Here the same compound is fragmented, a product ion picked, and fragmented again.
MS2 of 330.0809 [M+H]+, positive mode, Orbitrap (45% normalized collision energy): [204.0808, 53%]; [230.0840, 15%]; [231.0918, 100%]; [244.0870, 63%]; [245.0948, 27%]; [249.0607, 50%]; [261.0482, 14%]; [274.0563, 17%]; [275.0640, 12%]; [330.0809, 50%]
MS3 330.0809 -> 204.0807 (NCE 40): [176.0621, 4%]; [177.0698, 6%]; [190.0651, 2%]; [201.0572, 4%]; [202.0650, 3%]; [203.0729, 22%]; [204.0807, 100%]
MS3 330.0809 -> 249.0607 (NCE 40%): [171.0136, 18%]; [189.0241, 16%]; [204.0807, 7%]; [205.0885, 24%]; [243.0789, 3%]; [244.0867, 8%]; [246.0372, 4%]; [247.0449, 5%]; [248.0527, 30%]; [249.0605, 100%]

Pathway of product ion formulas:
C18H12N5S+ -(C3H2N4S)-> C15H10N+
Formula	C18H11N5S
Smiles	c1ccc(-c2cc(-c3nn4cnnc4s3)c3ccccc3n2)cc1
